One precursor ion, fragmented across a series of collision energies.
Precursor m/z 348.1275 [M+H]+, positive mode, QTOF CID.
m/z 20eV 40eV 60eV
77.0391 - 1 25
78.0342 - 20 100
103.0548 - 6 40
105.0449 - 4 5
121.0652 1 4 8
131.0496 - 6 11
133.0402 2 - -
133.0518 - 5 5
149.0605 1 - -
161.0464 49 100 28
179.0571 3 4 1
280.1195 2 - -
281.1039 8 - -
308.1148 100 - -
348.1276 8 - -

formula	C16H15F2N5O2
smiles	Cn1nnc2c(C(=O)NCCc3ccccc3OC(F)F)ccnc21
